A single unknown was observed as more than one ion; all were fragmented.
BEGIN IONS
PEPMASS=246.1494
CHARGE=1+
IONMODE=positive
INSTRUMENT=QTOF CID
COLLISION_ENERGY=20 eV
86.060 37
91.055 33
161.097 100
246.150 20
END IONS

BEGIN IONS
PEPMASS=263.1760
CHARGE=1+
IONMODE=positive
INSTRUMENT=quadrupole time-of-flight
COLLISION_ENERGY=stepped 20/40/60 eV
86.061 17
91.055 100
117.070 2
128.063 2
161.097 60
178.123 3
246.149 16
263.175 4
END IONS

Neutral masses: 262.1687 from 246.1494 as [M+H-NH3]+; 262.1687 from 263.1760 as [M+H]+.
1. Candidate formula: C15H22N2O2
2. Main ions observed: from the [M+H-NH3]+ precursor, 161.097 C11H13O+, 91.055 C7H7+, 86.060 C4H8NO+
3. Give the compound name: 4-amino-N-[(oxolan-2-yl)(phenyl)methyl]butanamide
4. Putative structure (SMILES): C1COC(C(NC(=O)CCCN)c2ccccc2)C1
